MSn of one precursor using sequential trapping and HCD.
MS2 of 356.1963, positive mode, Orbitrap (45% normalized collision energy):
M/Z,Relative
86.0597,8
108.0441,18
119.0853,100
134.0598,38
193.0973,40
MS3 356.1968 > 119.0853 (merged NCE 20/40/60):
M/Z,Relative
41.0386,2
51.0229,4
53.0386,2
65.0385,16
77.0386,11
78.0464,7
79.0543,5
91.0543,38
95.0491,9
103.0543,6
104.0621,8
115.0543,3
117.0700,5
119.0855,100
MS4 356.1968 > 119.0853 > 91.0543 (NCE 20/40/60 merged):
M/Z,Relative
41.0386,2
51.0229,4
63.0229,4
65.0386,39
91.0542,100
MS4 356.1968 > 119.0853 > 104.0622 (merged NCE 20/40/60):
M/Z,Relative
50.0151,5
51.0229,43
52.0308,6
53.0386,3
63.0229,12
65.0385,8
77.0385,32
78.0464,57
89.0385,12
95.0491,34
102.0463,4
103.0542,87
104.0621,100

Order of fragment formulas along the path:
C20H26N3O3+ -(C11H15N3O3)-> C9H11+ -(C2H4)-> C7H7+
C20H26N3O3+ -(C11H15N3O3)-> C9H11+ -(CH3)-> C8H8+
Question: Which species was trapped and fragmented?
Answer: [M+NH4]+
Question: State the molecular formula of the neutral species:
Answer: C20H22N2O3
Question: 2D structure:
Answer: CNC(=O)C1CN(C(=O)Cc2cc(C)ccc2C)c2ccccc2O1
